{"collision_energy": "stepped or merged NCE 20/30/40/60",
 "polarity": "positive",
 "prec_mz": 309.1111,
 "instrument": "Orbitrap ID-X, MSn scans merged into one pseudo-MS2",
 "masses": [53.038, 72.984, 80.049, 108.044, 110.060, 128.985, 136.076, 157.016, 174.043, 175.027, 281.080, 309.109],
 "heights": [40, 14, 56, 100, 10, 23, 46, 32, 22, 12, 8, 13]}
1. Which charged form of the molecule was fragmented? [M+H]+
2. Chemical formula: C14H17ClN4O2
3. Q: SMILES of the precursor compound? CCOc1ncccc1CNC(=O)c1nn(CC)cc1Cl
4. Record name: 4-CHLORO-N-[(2-ETHOXYPYRIDIN-3-YL)METHYL]-1-ETHYL-1H-PYRAZOLE-3-CARBOXAMIDE
